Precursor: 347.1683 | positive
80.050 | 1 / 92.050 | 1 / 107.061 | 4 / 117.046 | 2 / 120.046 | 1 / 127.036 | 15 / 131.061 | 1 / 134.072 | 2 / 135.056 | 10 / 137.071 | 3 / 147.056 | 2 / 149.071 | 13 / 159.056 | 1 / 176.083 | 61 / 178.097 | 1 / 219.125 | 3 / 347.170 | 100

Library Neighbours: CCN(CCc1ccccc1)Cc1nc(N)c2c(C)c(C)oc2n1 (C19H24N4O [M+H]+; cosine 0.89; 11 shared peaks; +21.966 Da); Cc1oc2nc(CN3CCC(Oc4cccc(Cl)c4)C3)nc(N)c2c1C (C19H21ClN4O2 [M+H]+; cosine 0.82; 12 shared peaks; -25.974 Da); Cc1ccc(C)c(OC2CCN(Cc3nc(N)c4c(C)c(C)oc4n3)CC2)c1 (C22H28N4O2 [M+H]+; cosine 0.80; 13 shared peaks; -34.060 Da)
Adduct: [M+H]+
Formula: C18H20F2N4O
Rdbe: 10
Smiles: CCN(Cc1nc(N)c2c(C)c(C)oc2n1)Cc1c(F)cccc1F
Instrument: Bruker timsTOF Pro 2
Collision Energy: stepped 20/40/60 eV
Ccs: 178.0
